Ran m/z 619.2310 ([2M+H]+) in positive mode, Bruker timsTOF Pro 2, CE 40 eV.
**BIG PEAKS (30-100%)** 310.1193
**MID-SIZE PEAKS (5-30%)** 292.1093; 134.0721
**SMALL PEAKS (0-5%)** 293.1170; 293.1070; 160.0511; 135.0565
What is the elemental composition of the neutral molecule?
C17H15N3O3
Which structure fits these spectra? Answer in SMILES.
O=C(CCc1ccccc1C(=O)O)Nc1nc2ccccc2[nH]1
What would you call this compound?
2-{2-[(1H-1,3-benzodiazol-2-yl)carbamoyl]ethyl}benzoic acid
